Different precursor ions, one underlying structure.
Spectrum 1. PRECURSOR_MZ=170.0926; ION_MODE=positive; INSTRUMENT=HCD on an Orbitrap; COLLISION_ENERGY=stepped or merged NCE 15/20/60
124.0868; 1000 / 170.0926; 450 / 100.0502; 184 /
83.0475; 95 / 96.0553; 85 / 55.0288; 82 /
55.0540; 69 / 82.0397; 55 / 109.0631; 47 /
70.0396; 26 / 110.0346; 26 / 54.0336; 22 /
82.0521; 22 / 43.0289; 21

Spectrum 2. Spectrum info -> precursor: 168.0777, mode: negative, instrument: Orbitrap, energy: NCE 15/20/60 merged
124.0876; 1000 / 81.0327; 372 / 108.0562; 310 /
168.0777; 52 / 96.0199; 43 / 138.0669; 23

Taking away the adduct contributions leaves 169.0853 from 170.0926 as [M+H]+, 169.0850 from 168.0777 as [M-H]-.
Question: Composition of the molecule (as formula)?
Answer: C7H11N3O2
Question: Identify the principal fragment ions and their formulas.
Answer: from the [M+H]+ precursor, 124.0868 C6H10N3+; 100.0502 C3H6N3O+; 96.0553 C4H6N3+; 83.0475 C3H5N3+; 55.0540 C4H7+
Question: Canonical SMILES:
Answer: CC(C)C(C(=O)O)c1ncn[nH]1
